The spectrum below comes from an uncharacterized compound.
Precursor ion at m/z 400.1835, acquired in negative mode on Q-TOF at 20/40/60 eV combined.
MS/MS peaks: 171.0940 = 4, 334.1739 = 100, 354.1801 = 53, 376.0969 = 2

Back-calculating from [M+HCOO]-, 400.1835 - 44.9982 yields a neutral mass of 355.1853 Da.
Elemental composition C18H24F3N3O (-5.2 ppm, RDBE 7), picked from 39 formulas within 10 ppm.
MS2 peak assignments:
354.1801 C18H23F3N3O-, loss of formic acid from the adduct (CH2O2)
334.1739 C18H22F2N3O-, loss of CH3FO2
171.0940 C8H12FN2O-, loss of C11H13F2NO2
Compound: O=C(NC1CCN(c2ccccc2)CC1)N1CCCC(C(F)(F)F)C1; Formula: C18H24F3N3O
